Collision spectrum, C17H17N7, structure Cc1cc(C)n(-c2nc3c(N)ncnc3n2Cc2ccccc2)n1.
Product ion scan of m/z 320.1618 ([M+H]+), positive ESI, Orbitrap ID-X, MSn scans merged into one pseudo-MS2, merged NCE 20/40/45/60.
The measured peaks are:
strong (>30%): 65.0384 91.0540 [C7H7+] 320.1617 [C17H18N7+]
medium (5-30%): 63.0228 229.1069 [C10H11N7+]
weak (<5%): 51.0228 215.1039 [C10H11N6+] 228.0991 [C10H10N7+]
